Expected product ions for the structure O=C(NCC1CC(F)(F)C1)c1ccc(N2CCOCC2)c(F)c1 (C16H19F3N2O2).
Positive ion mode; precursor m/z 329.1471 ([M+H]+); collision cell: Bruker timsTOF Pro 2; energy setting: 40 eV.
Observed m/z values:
mz:85.045 ab:9 C5H6F+
mz:138.071 ab:10 C8H9FN+
mz:164.051 ab:5 C9H7FNO+
mz:166.054 ab:11 C8H7FN2O+
mz:180.082 ab:5 C10H11FNO+
mz:208.077 ab:100 C11H11FNO2+
mz:224.095 ab:6 C14H12N2O+
mz:285.121 ab:9 C14H16F3N2O+
